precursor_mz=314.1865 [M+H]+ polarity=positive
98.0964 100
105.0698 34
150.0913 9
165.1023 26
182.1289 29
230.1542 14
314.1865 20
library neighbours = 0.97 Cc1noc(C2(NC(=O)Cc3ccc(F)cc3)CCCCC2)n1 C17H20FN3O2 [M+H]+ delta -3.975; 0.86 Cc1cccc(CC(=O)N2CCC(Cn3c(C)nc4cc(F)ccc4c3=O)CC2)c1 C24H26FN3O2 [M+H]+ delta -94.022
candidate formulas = C18H23N3O2 (+0.6 ppm), C13H26F3N3S (-2.3 ppm), C10H27N5O4S (+2.7 ppm); 13 CHNOPSFCl formulas within 5 ppm
formula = C18H23N3O2
fragments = 230.1542 C15H20NO+; 182.1289 C9H16N3O+; 165.1023 C9H13N2O+; 105.0698 C8H9+; 98.0964 C6H12N+
groups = amide, benzene ring
smiles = Cc1noc(C2(NC(=O)Cc3ccccc3C)CCCCC2)n1
instrument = Orbitrap ID-X
collision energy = 20% (normalized)
